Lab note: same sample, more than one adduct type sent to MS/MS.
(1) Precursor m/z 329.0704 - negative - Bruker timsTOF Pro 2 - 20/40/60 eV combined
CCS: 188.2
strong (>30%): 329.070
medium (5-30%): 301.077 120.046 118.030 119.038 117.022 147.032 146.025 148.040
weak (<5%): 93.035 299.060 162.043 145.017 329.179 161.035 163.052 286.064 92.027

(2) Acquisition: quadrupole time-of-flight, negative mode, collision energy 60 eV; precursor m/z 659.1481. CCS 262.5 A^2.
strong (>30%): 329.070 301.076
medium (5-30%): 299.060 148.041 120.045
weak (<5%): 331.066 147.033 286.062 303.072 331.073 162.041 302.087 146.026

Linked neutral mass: 330.0777 from 329.0704 as [M-H]-; 330.0777 from 659.1481 as [2M-H]-
{"formula": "C17H15ClN2O3", "fragments": "from the [2M-H]- precursor, 329.070 C17H14ClN2O3-, 299.060 C16H12ClN2O2-, 148.041 C8H6NO2-, 120.045 C7H6NO-", "smiles": "c1c(Cl)cccc1C(C)NC(=O)c1ccc2c(c1)NC(=O)CO2"}
